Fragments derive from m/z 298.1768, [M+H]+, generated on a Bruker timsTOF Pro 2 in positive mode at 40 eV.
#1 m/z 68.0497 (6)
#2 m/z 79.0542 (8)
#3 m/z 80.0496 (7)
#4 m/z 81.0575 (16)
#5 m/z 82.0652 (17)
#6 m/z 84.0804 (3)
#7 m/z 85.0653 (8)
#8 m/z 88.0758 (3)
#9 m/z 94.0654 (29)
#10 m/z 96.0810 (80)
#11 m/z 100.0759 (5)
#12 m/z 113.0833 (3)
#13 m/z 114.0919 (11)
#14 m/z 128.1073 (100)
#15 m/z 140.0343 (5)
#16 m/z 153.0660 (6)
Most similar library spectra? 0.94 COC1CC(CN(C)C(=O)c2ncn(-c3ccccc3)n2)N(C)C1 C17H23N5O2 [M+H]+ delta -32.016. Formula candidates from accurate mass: C11H24FN3O5 (-1.6 ppm), C14H23N3O4 (+2.2 ppm), C13H28ClNO4 (-3.9 ppm), C14H26ClF2NO (+8.2 ppm), C9H21F2N7O2 (-9.9 ppm); 19 CHNOPSFCl formulas within 10 ppm. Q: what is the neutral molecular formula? C14H23N3O4. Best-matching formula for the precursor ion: C14H24N3O4+. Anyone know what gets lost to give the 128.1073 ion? C7H10N2O3. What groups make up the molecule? amide; methoxy; tertiary amine; pyrrolidine. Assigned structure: COCc1cc(C(=O)N(C)CC2CC(OC)CN2C)no1.
